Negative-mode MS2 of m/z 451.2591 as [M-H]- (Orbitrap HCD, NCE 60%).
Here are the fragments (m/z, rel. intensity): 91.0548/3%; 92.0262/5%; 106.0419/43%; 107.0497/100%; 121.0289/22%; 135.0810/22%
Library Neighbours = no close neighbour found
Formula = C27H36N2O4
Np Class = Terpenoids > Diterpenoids
Groups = carboxylic acid, amide, aniline nitrogen, benzene ring, piperidine
Smiles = CCOc1cc(CC(=O)NC(CC(C)C)c2ccccc2N2CCCCC2)ccc1C(=O)O
Name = Repaglinide
Reported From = Salvia regla
